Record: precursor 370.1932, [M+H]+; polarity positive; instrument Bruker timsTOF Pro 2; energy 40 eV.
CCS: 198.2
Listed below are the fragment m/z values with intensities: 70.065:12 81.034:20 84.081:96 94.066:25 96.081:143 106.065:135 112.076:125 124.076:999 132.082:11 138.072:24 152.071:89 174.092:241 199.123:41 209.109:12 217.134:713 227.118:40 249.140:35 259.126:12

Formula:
C21H24FN3O2
Inferred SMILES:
Cc1ccc(F)cc1NC(=O)CN1CCC(C(=O)Nc2ccccc2)CC1
